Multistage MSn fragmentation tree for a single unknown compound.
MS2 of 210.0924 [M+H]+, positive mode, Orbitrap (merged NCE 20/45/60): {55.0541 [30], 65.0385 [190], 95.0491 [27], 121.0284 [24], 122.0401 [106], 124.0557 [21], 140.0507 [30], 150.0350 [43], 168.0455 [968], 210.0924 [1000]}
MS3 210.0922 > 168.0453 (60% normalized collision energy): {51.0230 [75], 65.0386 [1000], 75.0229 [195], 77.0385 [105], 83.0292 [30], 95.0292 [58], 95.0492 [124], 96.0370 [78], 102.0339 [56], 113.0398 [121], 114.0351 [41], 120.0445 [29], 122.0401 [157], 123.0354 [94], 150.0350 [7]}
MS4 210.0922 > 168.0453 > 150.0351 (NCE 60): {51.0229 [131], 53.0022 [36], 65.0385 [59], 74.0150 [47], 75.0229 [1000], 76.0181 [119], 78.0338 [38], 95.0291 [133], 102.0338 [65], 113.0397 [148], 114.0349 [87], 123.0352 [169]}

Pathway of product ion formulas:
C11H13FNO2+ -(C3H6)-> C8H7FNO2+ -(H2O)-> C8H5FNO+
- Proposed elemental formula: C11H12FNO2
- Putative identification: 4-fluoro-3-(pyrrolidin-1-yl)benzoic acid
- Report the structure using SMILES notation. O=C(O)c1ccc(F)c(N2CCCC2)c1
